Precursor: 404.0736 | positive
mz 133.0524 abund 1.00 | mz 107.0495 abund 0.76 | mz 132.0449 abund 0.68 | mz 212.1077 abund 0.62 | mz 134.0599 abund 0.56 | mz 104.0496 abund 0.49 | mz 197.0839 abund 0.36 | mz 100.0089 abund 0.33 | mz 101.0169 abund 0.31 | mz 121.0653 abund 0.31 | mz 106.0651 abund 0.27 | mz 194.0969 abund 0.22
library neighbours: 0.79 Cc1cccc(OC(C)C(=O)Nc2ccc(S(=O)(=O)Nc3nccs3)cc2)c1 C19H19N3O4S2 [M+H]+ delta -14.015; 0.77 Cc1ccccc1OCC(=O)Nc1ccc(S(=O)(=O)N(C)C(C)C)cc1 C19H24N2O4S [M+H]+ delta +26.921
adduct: [M+H]+
candidate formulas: C18H17N3O4S2 (+0.7 ppm), C20H16Cl2FN3O (+2.2 ppm), C17H14ClN5O5 (-5.0 ppm), C22H13NO7 (-7.1 ppm), C15H18ClF4NO3S (+7.7 ppm); 210 CHNOPSFCl formulas within 10 ppm
formula: C18H17N3O4S2
name: 2-(4-methylphenoxy)-N-{4-[(1,3-thiazol-2-yl)sulfamoyl]phenyl}acetamide
smiles: Cc1ccc(OCC(=O)Nc2ccc(S(=O)(=O)Nc3nccs3)cc2)cc1
instrument: Bruker timsTOF Pro 2
collision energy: 40 eV
ccs: 205.8
